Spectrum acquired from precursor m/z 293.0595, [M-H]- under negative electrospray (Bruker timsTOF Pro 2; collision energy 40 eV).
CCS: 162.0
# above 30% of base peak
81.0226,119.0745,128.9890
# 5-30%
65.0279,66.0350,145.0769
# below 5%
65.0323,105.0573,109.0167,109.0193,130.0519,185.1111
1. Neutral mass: 294.0674
2. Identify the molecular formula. C13H14N2O4S
3. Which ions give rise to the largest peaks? 128.9890 C4H3NO2S-; 119.0745 C8H9N-; 109.0167 C5H3NO2-; 81.0226 C4H3NO-; 66.0350 C4H4N-; 65.0279 C4H3N-
4. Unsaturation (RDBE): 8
5. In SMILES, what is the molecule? CCc1cccc(NS(=O)(=O)c2c[nH]c(C(=O)O)c2)c1
6. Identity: 4-[(3-ethylphenyl)sulfamoyl]-1H-pyrrole-2-carboxylic acid
